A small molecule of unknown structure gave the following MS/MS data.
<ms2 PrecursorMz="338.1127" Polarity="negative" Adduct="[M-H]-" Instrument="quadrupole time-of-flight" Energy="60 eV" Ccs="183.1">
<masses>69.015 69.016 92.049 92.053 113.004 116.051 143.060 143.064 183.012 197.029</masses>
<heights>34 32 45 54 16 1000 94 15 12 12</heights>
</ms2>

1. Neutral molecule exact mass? 339.1195
2. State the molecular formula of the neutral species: C16H16F3N3O2
3. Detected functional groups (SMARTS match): carboxylic acid, tertiary amine, benzene ring, pyrrolidine, pyrazole, trifluoromethyl
4. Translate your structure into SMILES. O=C(O)C1CN(Cc2ccn(-c3ccccc3)n2)CC1C(F)(F)F
